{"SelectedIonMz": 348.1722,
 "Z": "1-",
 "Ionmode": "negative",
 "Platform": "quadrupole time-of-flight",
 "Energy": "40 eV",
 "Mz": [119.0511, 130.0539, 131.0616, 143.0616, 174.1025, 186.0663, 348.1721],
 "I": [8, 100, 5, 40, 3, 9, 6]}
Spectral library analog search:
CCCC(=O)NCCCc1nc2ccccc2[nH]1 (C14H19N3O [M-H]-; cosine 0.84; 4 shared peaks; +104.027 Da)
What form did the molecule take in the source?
[M-H]-
Candidate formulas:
C21H23N3O2 (+1.3 ppm), C18H24FN3O3 (-2.0 ppm), C15H28ClN3O4 (+7.6 ppm); 39 CHNOPSFCl formulas within 10 ppm
Identify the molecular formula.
C21H23N3O2
Exercise: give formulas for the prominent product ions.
186.0663 C10H8N3O-; 143.0616 C9H7N2-; 130.0539 C8H6N2-
What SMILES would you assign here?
c1ccc(C2(C(=O)N(C)CCc3nc4ccccc4[nH]3)CCCO2)cc1
Identify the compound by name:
N-[2-(1H-1,3-benzodiazol-2-yl)ethyl]-N-methyl-2-phenyloxolane-2-carboxamide
